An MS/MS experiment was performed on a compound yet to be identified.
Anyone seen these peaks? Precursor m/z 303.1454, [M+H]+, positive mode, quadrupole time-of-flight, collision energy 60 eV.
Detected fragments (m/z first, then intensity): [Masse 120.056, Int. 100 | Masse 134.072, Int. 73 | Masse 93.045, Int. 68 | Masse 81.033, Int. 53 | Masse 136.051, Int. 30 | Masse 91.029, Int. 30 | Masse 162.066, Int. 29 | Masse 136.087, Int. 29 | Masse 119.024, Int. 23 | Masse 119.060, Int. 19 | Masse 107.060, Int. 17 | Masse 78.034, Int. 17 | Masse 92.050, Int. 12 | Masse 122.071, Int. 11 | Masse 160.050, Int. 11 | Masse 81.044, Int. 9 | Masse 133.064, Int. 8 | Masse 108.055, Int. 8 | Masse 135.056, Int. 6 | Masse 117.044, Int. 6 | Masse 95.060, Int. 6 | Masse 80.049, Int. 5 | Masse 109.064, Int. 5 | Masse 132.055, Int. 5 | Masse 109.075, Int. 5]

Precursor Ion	C15H19N4O3+
Formula	C15H18N4O3
Groups	urea; pyridine; morpholine; furan
Smiles	C(=O)(NCc1ccoc1)Nc1cccnc1N1CCOCC1
